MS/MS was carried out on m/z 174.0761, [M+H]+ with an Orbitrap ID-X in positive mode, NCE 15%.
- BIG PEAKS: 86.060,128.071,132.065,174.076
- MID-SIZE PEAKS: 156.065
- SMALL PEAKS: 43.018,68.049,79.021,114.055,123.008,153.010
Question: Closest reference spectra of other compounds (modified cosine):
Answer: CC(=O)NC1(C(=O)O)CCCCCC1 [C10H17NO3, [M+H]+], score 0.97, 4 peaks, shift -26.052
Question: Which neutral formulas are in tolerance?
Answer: C7H11NO4 (+0.1 ppm)
Question: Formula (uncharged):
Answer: C7H11NO4
Question: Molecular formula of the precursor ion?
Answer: C7H12NO4+
Question: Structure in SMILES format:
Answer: CC(=O)N1CC(O)CC1C(=O)O
